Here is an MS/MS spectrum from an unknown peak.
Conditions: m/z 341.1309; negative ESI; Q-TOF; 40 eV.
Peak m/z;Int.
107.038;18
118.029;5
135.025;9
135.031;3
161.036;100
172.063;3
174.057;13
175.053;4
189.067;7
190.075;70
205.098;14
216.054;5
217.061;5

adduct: [M-H]-
neutral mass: 342.1380
precursor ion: C19H18FN2O3-
fragments: 205.098 C11H13N2O2-, 190.075 C10H10N2O2-, 189.067 C10H9N2O2-, 161.036 C8H5N2O2-, 135.025 C8H4FO-
formula: C19H19FN2O3
groups: amide; methoxy; benzene ring; aryl fluoride
smiles: COc1ccc(NC(=O)Cc2ccc(F)cc2)c(C(=O)NC2CC2)c1
name: N-cyclopropyl-2-[2-(4-fluorophenyl)acetamido]-5-methoxybenzamide
